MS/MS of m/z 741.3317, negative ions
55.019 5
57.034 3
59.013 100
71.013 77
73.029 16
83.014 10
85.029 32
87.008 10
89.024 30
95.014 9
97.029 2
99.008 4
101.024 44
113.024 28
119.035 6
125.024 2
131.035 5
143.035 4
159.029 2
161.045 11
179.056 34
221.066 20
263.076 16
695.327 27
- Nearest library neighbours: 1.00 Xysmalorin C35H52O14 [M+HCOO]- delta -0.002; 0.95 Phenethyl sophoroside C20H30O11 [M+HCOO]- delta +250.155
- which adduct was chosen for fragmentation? [M+HCOO]-
- Elemental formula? C35H52O14
- Annotate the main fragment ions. 101.024 C4H5O3-, 71.013 C3H3O2-, 59.013 C2H3O2-
- Sum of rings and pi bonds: 10
- What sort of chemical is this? Lipids and lipid-like molecules > Steroids and steroid derivatives > Steroidal glycosides
- Predicted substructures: lactone; alcohol; glycoside; steroid-type tetracycle
- What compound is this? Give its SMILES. CC12CCC(OC3OC(CO)C(O)C(OC4OC(CO)C(O)C(O)C4O)C3O)CC1=CCC1C2CCC2(C)C(=C3COC(=O)C3)CCC12O
- Which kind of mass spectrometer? Orbitrap ID-X
- CE: NCE 15/20/60 merged
